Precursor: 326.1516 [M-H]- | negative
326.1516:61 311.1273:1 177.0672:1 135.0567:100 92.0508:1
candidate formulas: C18H21N3O3 (+1.8 ppm), C16H23F2N3S (+2.4 ppm), C10H26ClN7OS (-5.9 ppm), C18H21F4N (-6.5 ppm); 36 CHNOPSFCl formulas within 10 ppm
formula: C18H21N3O3
precursor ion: C18H20N3O3-
fragments: 135.0567 C7H7N2O-
name: 4-{3-[(2-methoxy-5-methylphenyl)amino]propanamido}benzamide
smiles: COc1ccc(C)cc1NCCC(=O)Nc1ccc(C(N)=O)cc1
instrument: Bruker timsTOF Pro 2
collision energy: 20 eV
ccs: 186.0
